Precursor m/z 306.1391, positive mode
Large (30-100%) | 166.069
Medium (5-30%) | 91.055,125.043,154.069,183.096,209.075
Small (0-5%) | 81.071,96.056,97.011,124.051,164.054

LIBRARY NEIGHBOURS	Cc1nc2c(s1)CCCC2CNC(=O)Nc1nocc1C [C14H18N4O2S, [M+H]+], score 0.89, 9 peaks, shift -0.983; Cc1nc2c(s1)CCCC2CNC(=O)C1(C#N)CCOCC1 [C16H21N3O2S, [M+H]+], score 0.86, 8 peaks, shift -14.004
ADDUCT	[M+H]+
NEUTRAL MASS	305.1310
FORMULA	C14H19N5OS
NAME	1-(1-methyl-1H-pyrazol-4-yl)-3-[(2-methyl-4,5,6,7-tetrahydro-1,3-benzothiazol-4-yl)methyl]urea
SMILES	Cc1nc2c(s1)CCCC2CNC(=O)Nc1cnn(C)c1
INSTRUMENT	Bruker timsTOF Pro 2
COLLISION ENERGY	40 eV
CCS	173.5
